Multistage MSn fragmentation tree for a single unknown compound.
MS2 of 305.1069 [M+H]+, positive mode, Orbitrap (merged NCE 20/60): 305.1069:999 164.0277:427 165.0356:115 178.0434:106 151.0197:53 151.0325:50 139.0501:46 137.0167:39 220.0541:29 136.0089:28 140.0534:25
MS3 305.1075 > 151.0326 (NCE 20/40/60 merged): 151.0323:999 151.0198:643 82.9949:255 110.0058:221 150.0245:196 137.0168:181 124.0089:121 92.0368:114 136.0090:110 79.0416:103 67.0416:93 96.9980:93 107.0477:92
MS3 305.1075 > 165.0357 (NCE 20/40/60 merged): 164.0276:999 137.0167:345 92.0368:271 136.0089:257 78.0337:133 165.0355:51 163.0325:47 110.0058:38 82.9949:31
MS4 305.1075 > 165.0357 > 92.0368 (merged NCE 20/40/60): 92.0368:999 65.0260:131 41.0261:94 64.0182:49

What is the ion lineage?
C14H17N4O2S+ -(C7H10NO2)-> C7H7N3S+ -(C2H3NS)-> C5H4N2+
Which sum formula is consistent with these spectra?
C14H16N4O2S
Identify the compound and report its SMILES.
O=C(NC1CC1)C1CN(c2nc3cnccc3s2)CCO1
